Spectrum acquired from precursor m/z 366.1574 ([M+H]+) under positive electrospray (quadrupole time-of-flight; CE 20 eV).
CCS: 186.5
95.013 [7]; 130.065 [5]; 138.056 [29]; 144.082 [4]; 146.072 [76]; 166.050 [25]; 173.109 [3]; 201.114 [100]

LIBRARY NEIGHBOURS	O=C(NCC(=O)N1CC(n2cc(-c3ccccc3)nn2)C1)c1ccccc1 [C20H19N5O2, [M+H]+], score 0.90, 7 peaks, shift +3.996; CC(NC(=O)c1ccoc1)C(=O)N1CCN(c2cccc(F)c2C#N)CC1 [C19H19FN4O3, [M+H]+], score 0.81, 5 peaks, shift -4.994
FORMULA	C19H19N5O3
RDBE	13
GROUPS	amide; benzene ring; furan
SMILES	CC(NC(=O)c1ccoc1)C(=O)N1CC(n2cc(-c3ccccc3)nn2)C1
NAME	N-{1-oxo-1-[3-(4-phenyl-1H-1,2,3-triazol-1-yl)azetidin-1-yl]propan-2-yl}furan-3-carboxamide
